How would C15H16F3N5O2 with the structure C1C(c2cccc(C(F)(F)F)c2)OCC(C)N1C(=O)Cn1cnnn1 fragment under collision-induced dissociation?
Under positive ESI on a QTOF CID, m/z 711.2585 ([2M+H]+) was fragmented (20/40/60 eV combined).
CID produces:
m/z:
246.1049; 258.1101; 356.1333
I(rel):
55; 60; 1000
ion:
-; C13H15F3NO+; C15H17F3N5O2+
CCS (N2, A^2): 256.3
